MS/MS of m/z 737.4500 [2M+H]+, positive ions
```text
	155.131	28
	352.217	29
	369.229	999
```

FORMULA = C21H28N4O2
FRAGMENTS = 369.229 C21H29N4O2+
GROUPS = amide, benzene ring
SMILES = CC(C)c1nnc(CNC(=O)C2CC23CC(C)(C)Oc2ccccc23)n1C
INSTRUMENT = Bruker timsTOF Pro 2
COLLISION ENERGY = 40 eV
CCS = 259.2
